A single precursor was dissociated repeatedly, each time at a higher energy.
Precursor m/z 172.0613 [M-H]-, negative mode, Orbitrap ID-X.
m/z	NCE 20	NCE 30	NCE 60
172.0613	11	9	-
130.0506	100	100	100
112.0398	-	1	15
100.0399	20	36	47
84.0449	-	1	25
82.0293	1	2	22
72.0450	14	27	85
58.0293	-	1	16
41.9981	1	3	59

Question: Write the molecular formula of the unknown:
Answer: C7H11NO4
Question: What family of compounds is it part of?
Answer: Amino acids, peptides, and analogues
Question: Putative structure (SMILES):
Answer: CC(=O)N1CC(O)CC1C(=O)O
